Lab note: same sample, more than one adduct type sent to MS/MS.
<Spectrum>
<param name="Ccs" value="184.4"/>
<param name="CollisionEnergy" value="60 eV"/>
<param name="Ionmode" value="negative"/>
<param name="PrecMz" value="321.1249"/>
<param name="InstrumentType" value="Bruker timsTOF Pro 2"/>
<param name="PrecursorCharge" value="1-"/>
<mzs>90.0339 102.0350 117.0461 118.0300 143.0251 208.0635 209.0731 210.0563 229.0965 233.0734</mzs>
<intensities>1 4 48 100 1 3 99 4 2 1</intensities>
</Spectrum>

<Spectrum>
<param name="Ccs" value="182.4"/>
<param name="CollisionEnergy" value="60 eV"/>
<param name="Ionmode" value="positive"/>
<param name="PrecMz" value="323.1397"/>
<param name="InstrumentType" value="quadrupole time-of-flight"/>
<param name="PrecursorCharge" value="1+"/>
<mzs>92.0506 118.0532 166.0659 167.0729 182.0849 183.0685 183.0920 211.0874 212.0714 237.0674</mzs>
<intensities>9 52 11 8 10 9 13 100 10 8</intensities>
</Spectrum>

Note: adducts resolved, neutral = 322.1322 from 321.1249 as [M-H]-, 322.1324 from 323.1397 as [M+H]+.
Formula: C19H18N2O3
Fragments: from the [M+H]+ precursor, 211.0874 C13H11N2O+; 183.0920 C12H11N2+; 182.0849 C12H10N2+; 166.0659 C12H8N+; 92.0506 C6H6N+
Smiles: O=C(Nc1ccc(-c2nc3ccccc3o2)cc1)C1CCCOC1
Name: N-[4-(1,3-benzoxazol-2-yl)phenyl]oxane-3-carboxamide
